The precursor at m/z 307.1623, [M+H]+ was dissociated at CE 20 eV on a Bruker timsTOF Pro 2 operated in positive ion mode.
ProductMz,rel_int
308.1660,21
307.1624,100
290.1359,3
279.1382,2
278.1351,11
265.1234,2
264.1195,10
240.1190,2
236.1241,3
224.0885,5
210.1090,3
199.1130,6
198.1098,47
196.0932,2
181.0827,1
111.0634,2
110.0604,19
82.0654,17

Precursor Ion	C17H21F2N2O+
Formula	C17H20F2N2O
Groups	amide, secondary amine, benzene ring, piperidine, pyrrolidine, aryl fluoride
Smiles	O=C(C1C2CNCC21)N1CCC(c2cccc(F)c2F)CC1
